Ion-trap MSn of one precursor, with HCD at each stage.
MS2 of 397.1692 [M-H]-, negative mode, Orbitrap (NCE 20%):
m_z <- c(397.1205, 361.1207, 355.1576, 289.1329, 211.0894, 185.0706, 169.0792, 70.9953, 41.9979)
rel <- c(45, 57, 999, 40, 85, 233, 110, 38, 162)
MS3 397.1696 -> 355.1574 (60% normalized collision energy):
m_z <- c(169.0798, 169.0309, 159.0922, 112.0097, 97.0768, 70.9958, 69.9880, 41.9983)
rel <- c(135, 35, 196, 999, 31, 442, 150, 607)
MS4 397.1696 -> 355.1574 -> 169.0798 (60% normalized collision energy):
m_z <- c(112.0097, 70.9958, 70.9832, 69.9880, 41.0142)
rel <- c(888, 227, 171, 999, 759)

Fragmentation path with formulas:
C21H25N4O2S- -(C2H2O)-> C19H23N4OS- -(C11H10N2O)-> C8H13N2S-
FORMULA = C21H26N4O2S
CLASS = Indoles
SMILES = c1(CCNC(=O)c2sc(N(CC(C)C)C(C)=O)nc2C)c[nH]c2ccccc12
